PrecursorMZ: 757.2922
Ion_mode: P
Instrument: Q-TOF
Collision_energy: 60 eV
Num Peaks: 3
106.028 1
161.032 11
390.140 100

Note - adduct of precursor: [2M+Na]+. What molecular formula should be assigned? C18H20F3N3O2. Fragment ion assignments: 390.140 C18H20F3N3NaO2+. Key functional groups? urea; benzene ring; piperidine; trifluoromethyl. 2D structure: c1c(CNC(=O)N2CCC(c3ccc(C(F)(F)F)cc3)CC2)noc1C. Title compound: N-[(5-methyl-1,2-oxazol-3-yl)methyl]-4-[4-(trifluoromethyl)phenyl]piperidine-1-carboxamide.
